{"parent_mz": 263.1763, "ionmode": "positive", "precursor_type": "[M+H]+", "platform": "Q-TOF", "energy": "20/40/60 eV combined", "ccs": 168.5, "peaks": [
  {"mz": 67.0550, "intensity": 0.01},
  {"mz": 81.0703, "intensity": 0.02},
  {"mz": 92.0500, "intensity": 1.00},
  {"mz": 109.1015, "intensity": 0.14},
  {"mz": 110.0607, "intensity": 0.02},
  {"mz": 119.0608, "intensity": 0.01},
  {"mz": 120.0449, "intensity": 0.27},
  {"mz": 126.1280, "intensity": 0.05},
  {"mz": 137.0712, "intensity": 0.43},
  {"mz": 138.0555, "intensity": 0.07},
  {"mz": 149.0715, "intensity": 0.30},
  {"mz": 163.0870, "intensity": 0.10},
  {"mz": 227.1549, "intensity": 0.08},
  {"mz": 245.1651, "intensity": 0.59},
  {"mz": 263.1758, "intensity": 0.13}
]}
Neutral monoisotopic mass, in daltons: 262.1681
Which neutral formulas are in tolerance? C13H27O3P (-2.9 ppm), C15H22N2O2 (+3.4 ppm), C8H19FN8O (+9.3 ppm); 8 CHNOPSFCl formulas within 10 ppm
Elemental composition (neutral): C15H22N2O2
Fragment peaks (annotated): 245.1651 C15H21N2O+, 149.0715 C8H9N2O+, 137.0712 C7H9N2O+, 120.0449 C7H6NO+, 92.0500 C6H6N+
Report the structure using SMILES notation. Cc1cccc(C(=O)NCC(O)C2CCCCC2)n1
